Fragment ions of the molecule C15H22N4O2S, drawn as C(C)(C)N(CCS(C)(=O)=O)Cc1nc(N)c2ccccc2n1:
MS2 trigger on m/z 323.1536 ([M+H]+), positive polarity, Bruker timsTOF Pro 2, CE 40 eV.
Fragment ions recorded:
s (> 30 %): 146.072	158.072	159.079	175.098	187.098	281.107
m (5–30 %): 129.045	136.043	145.064	173.083	174.090	201.114	217.145	229.144
CCS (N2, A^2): 171.1
